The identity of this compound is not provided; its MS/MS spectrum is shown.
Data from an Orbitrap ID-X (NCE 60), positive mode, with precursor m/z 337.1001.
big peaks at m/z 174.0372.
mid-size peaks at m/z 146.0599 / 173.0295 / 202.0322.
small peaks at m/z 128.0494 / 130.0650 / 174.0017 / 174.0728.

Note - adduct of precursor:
[M+H]+
State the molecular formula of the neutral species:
C19H16N2O2S
Structure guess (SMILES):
CC(=O)c1ccc(NC(=O)CSc2nccc3ccccc23)cc1
Putative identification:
N-(4-acetylphenyl)-2-(isoquinolin-1-ylsulfanyl)acetamide
